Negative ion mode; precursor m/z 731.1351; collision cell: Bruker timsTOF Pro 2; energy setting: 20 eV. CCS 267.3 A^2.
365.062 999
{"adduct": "[2M-H]-", "neutral_mass": "366.0708", "formula": "C16H18N2O4S2"}
